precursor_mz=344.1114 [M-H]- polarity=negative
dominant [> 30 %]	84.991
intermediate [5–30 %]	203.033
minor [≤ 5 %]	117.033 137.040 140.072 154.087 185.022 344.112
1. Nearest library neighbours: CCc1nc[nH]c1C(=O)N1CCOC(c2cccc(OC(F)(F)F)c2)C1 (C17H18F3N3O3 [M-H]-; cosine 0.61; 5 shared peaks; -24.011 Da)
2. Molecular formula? C16H18F3NO4
3. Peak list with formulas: 203.033 C9H6F3O2-; 117.033 C8H5O-; 84.991 CF3O-
4. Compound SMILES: O(c1cccc(C2CN(CC3(C(=O)O)CC3)CCO2)c1)C(F)(F)F
5. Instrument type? Bruker timsTOF Pro 2
6. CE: 40 eV
7. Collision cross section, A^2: 179.4
